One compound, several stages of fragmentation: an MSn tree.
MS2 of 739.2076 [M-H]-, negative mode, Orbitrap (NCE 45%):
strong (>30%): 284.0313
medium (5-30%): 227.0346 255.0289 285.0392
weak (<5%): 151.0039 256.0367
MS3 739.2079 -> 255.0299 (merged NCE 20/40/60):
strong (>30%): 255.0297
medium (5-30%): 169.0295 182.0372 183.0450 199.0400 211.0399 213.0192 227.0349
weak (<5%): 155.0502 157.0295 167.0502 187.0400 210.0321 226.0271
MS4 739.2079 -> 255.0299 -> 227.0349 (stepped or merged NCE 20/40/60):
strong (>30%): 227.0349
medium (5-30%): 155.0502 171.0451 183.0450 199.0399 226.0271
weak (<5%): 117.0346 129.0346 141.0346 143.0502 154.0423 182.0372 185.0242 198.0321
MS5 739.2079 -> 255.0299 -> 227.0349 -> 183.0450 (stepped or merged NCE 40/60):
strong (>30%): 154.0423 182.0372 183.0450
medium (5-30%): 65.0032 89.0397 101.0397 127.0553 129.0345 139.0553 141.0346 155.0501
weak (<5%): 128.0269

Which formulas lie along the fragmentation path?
C33H39O19- -(C19H32O14)-> C14H7O5- -(CO)-> C13H7O4- -(CO2)-> C12H7O2-
FORMULA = C33H40O19
CLASS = Flavonoid glycosides
NP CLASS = Shikimates and Phenylpropanoids; Flavonoids
SMILES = CC1OC(OCC2OC(Oc3c(-c4ccc(O)cc4)oc4cc(O)cc(O)c4c3=O)C(OC3OC(C)C(O)C(O)C3O)C(O)C2O)C(O)C(O)C1O
NAME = Clitorin
